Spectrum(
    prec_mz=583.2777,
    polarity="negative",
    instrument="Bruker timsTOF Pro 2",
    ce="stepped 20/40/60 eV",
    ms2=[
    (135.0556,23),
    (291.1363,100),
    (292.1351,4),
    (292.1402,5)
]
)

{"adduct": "[2M-H]-", "formula": "C15H20N2O4", "smiles": "Cc1ccncc1C(=O)NCC(C(=O)O)C1CCOCC1", "name": "3-[(4-methylpyridin-3-yl)formamido]-2-(oxan-4-yl)propanoic acid"}
